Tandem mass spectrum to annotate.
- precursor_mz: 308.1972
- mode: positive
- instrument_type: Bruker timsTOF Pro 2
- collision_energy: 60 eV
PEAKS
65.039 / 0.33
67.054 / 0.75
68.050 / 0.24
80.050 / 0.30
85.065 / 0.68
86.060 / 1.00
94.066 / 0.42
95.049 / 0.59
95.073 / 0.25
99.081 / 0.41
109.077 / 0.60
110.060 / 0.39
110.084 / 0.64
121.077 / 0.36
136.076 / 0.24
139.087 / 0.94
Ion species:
[M+H]+
What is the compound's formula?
C16H25N3O3
Predicted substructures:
amide, methoxy, morpholine, pyrazole
Propose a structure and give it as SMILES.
COCC1(CC(=O)N2CCOCC2c2c(C)n[nH]c2C)CC1
